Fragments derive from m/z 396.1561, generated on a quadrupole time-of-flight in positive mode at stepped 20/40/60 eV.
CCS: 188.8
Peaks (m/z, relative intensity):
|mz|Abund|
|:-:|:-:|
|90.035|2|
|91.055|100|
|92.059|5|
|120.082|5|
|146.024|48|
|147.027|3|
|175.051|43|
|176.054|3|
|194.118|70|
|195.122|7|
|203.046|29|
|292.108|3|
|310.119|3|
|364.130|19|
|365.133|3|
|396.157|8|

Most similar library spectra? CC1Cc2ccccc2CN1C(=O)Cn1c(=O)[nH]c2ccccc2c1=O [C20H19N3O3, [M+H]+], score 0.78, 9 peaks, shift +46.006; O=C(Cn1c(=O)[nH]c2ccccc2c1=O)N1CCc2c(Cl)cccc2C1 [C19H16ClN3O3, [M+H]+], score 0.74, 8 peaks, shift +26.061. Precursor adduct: [M+H]+. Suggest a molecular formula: C21H21N3O5. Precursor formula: C21H22N3O5+. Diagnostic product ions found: 91.055 = benzyl/tropylium. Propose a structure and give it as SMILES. COC(=O)CCN(Cc1ccccc1)C(=O)Cn1c(=O)[nH]c2ccccc2c1=O.
